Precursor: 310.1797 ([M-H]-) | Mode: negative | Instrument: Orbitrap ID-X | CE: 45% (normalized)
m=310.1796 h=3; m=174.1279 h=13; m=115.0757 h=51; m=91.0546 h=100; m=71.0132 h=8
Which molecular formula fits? C20H25NO2
Can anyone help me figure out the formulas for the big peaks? 174.1279 C12H16N-, 115.0757 C6H11O2-, 91.0546 C7H7-
Which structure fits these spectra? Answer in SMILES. c1ccc(CN(Cc2ccccc2)C(CC(C)C)C(=O)O)cc1
What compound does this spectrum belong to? N,N-dibenzylleucine
